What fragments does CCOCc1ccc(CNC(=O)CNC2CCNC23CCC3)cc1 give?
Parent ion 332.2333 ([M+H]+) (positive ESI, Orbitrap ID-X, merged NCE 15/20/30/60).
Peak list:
strong (>30%): 110.0960 [C7H12N+] 332.2332 [C19H30N3O2+]
medium (5-30%): 69.0695 [C5H9+] 81.0695 [C6H9+] 82.0648 [C5H8N+] 93.0695 [C7H9+]
weak (<5%): 67.0539 [C5H7+] 68.0491 [C4H6N+] 91.0538 [C7H7+] 105.0695 [C8H9+] 139.1226 [C8H15N2+] 303.2070 [C18H27N2O2+]
